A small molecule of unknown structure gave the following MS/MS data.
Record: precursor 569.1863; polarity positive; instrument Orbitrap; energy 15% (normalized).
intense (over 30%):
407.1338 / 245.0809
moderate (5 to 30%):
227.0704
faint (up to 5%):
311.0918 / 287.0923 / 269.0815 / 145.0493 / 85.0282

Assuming [M+H]+, what neutral mass results? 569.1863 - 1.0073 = 568.1790 Da.
My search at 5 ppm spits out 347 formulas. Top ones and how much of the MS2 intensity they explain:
C20H25FN10O9 0.0 ppm, 100%
C28H29FN4O6S -0.3 ppm, 100%
C26H32O14 -0.3 ppm, 100%
C27H31ClF2N2O7 +0.4 ppm, 100%
C28H35ClFO7P -0.5 ppm, 100%
Candidate C26H32O14 preferred (-0.3 ppm, RDBE 11); candidates such as C20H25FN10O9 achieve the same coverage only with more heteroatom kinds.
What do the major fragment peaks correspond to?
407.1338 C20H23O9+, loss of an anhydrohexose (C6H10O5)
245.0809 C14H13O4+, loss of C12H20O10
227.0704 C14H11O3+, loss of C12H22O11
145.0493 C6H9O4+, loss of C20H24O10
85.0282 C4H5O2+, loss of C22H28O12
Each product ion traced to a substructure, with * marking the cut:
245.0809 *Oc1cc(O)cc(C=Cc2ccc(O*)cc2O)c1
Matched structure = Mulberroside A, C26H32O14, OCC1OC(Oc2cc(O)cc(C=Cc3ccc(OC4OC(CO)C(O)C(O)C4O)cc3O)c2)C(O)C(O)C1O
Identify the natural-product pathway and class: Shikimates and Phenylpropanoids / Stilbenoids / Monomeric stilbenes
